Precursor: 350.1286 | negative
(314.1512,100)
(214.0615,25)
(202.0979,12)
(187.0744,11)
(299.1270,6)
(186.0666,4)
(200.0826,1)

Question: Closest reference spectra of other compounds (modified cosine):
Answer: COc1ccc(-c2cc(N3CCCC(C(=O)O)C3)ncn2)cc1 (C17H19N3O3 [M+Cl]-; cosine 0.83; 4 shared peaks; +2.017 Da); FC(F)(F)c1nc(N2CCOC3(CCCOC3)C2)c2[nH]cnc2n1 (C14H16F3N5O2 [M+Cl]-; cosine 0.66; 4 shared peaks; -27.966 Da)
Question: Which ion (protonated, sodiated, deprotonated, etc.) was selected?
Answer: [M+Cl]-
Question: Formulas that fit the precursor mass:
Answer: C12H24F3N3OS (-0.1 ppm), C15H26NO4P (-2.4 ppm), C17H21N3O3 (+2.9 ppm), C15H18FN7 (-5.0 ppm); 17 CHNOPSFCl formulas within 5 ppm
Question: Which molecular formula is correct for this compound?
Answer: C17H21N3O3
Question: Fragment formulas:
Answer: 314.1512 C17H20N3O3-, 214.0615 C11H8N3O2-, 202.0979 C11H12N3O-
Question: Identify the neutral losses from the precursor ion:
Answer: ClH (hydrogen chloride) to 314.1512
Question: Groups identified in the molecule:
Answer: amide, methoxy, benzene ring, pyrazole
Question: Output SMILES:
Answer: COc1cccc(-c2cc(NC(=O)C3CCOCC3)n(C)n2)c1
Question: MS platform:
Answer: Orbitrap ID-X
Question: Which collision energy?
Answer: NCE 15/20/60 merged
